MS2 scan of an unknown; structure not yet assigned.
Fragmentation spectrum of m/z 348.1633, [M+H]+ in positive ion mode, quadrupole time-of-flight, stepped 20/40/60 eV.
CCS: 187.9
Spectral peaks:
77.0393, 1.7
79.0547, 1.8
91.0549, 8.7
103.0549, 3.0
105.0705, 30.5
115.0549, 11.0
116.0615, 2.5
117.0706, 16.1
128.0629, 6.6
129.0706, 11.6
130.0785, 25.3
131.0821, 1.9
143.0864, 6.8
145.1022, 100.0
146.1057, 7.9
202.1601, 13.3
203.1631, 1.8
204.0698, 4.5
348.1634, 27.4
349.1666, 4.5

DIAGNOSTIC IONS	91.0549 = benzyl/tropylium
FORMULA	C19H25NO3S
SMILES	Cc1ccccc1C1CC(N(C(=O)C2CCS(=O)(=O)C2)C2CC2)C1
NAME	N-cyclopropyl-N-[3-(2-methylphenyl)cyclobutyl]-1,1-dioxo-1lambda6-thiolane-3-carboxamide
